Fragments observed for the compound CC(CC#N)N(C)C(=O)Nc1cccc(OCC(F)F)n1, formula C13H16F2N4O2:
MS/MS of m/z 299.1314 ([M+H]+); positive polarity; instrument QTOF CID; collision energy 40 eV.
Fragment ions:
68.0498;8% [C4H6N+] 91.0296;14% [C5H3N2+] 93.0212;4% 94.0292;13% [C5H4NO+] 99.0924;8% [C5H11N2+] 108.0327;4% 110.0441;4% 119.0248;60% 133.0397;2% [C7H5N2O+] 136.0273;15% [C6H4N2O2+] 137.0350;19% [C6H5N2O2+] 137.0513;3% [C7H6FN2+] 139.0304;2% 158.0420;34% [C7H6F2NO+] 181.0413;27% [C8H6FN2O2+] 201.0476;100% [C8H7F2N2O2+]
